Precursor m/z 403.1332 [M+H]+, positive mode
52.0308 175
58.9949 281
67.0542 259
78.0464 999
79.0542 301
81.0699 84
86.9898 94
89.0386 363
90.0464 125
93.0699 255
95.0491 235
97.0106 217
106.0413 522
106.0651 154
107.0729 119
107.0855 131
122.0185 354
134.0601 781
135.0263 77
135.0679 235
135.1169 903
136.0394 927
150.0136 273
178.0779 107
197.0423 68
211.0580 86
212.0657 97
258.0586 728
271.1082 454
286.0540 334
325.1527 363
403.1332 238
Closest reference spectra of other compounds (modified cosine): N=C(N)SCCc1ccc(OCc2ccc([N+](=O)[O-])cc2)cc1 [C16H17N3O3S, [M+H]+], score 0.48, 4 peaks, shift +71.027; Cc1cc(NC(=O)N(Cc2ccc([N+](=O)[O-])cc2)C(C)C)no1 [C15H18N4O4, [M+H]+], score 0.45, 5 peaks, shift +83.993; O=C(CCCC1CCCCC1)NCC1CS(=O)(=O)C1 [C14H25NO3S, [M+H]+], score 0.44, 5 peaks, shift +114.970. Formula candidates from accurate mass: C11H24FN6O5PS (+2.2 ppm), C20H22N2O5S (+2.4 ppm), C18H24F2N2O2S2 (+3.0 ppm), C14H24F2N2O7S (-3.2 ppm); 89 CHNOPSFCl formulas within 5 ppm. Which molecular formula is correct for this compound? C20H22N2O5S. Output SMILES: CCOC(=O)C1CSC(Cc2ccc(OCc3ccc([N+](=O)[O-])cc3)cc2)N1. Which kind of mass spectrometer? Orbitrap ID-X, MSn scans merged into one pseudo-MS2. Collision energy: stepped or merged NCE 20/30/40/60.
